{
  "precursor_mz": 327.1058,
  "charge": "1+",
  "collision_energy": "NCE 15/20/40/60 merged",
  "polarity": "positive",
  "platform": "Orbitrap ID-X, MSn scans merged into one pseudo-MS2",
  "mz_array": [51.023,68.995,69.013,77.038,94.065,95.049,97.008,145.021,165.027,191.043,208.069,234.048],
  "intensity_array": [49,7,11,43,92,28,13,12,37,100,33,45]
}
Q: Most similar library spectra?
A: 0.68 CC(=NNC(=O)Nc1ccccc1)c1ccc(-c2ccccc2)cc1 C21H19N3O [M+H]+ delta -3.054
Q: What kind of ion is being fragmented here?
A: [M+H]+
Q: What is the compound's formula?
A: C14H13F3N4O2
Q: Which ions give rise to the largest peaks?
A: 234.048 C8H7F3N3O2+; 208.069 C7H9F3N3O+; 191.043 C7H6F3N2O+; 165.027 C5H4F3N2O+; 145.021 C5H3F2N2O+; 94.065 C6H8N+; 77.038 C6H5+; 68.995 CF3+
Q: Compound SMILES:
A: O=C(NCCn1nc(C(F)(F)F)ccc1=O)Nc1ccccc1
